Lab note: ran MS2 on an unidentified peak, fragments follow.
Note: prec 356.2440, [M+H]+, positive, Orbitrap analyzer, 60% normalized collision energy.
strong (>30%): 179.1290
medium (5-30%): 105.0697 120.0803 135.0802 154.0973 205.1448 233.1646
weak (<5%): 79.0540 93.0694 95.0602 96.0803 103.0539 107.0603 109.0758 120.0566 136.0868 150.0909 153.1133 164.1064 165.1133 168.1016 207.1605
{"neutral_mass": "355.2372", "precursor_ion": "C20H30N5O+", "fragments": "205.1448 C11H17N4+, 179.1290 C9H15N4+, 135.0802 C9H11O+, 120.0803 C8H10N+, 105.0697 C8H9+", "formula": "C20H29N5O", "name": "2-{4-[2-(4-methoxyphenyl)ethyl]piperazin-1-yl}-N,N,6-trimethylpyrimidin-4-amine", "smiles": "COc1ccc(CCN2CCN(c3nc(C)cc(N(C)C)n3)CC2)cc1"}
